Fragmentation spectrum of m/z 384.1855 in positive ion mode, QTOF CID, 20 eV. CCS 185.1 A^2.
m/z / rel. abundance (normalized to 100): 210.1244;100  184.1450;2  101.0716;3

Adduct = [M+H]+
Candidate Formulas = C21H31Cl2NO (-0.1 ppm), C18H27FN3O3P (+2.1 ppm), C17H32ClFNO3P (-2.6 ppm), C17H23F2N5O3 (+3.5 ppm), C16H28ClF6N (-8.4 ppm); 64 CHNOPSFCl formulas within 10 ppm
Formula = C17H23F2N5O3
Groups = urea; pyridine; piperidine
Smiles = O=C(Nc1cccnc1OCC(F)F)N1CCC(N2CCCNC2=O)CC1
